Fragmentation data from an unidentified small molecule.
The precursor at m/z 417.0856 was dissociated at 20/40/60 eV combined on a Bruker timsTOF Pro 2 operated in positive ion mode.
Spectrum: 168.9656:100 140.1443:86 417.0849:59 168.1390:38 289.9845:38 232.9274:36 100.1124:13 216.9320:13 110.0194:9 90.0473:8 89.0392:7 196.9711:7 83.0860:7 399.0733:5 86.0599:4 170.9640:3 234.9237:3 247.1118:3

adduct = [M+H]+
neutral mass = 416.0769
formula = C17H25BrN2O3S
rdbe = 6
groups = amide; sulfonamide; benzene ring; aryl bromide
smiles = C(C)(C)(NS(=O)(=O)c1ccc(Br)cc1C)C(=O)NCC1CCCC1
